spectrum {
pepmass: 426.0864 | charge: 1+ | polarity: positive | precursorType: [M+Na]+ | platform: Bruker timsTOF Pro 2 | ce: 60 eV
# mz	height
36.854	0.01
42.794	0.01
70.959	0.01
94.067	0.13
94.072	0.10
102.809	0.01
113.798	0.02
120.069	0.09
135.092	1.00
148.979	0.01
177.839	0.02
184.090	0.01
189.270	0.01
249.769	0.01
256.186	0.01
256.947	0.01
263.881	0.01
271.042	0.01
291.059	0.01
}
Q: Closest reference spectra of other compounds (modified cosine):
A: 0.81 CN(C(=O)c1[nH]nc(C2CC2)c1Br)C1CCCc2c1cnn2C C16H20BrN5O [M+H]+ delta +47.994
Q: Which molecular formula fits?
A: C19H19Cl2N5O
Q: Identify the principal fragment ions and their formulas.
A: 135.092 C8H11N2+, 120.069 C7H8N2+
Q: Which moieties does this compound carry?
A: benzene ring, pyrazole, aryl chloride
Q: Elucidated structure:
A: Cc1ccc(-n2ncc(NC3CCCc4c3cnn4C)c(Cl)c2=O)cc1Cl
